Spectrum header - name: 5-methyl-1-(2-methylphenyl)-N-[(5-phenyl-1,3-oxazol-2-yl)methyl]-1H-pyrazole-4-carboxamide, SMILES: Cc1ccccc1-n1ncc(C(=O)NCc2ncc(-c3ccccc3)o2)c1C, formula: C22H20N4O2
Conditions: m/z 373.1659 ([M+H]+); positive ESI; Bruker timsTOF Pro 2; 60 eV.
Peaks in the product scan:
m/z 91.055 relInt 166 id C7H7+
m/z 103.055 relInt 138
m/z 130.066 relInt 294 id C9H8N+
m/z 132.082 relInt 111 id C9H10N+
m/z 144.082 relInt 178
m/z 147.092 relInt 73 id C9H11N2+
m/z 155.061 relInt 112 id C10H7N2+
m/z 156.069 relInt 192 id C10H8N2+
m/z 158.061 relInt 102 id C10H8NO+
m/z 159.064 relInt 103
m/z 170.085 relInt 80 id C11H10N2+
m/z 171.092 relInt 129 id C11H11N2+
m/z 184.064 relInt 146 id C11H8N2O+
m/z 197.072 relInt 71 id C12H9N2O+
m/z 198.079 relInt 90 id C12H10N2O+
m/z 199.087 relInt 999 id C12H11N2O+
CCS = 201.1
